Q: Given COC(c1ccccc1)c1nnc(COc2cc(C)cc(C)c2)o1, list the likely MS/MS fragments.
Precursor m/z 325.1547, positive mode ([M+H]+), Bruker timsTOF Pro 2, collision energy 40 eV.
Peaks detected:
77.038 ... 11, 91.054 ... 14, 93.070 ... 4, 105.033 ... 3, 121.065 ... 100
CCS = 185.8
